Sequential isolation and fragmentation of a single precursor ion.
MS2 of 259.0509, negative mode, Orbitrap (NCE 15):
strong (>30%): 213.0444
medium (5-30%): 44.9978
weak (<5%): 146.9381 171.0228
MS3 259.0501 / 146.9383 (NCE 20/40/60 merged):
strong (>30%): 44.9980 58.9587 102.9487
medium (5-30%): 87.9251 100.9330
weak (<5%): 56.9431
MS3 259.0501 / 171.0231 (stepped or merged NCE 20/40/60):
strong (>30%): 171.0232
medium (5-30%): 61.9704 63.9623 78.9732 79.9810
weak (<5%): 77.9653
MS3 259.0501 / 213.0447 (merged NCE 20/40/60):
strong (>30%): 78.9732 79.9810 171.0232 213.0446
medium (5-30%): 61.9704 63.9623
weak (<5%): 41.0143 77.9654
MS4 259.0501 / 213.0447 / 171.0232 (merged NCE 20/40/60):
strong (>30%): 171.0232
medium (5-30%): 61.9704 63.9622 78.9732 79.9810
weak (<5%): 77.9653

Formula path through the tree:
C8H11N4O4S-, minus CH2O2 gives C7H9N4O2S-, minus CH2N2 gives C6H7N2O2S-
ADDUCT	[M+HCOO]-
FORMULA	C7H10N4O2S
NAME	sulfaguanidine
SMILES	NC(N)=NS(=O)(=O)c1ccc(N)cc1
